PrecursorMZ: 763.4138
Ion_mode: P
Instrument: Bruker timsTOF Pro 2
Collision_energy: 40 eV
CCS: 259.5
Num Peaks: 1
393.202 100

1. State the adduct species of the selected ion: [2M+Na]+
2. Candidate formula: C19H26N6O2
3. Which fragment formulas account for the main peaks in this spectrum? 393.202 C19H26N6NaO2+
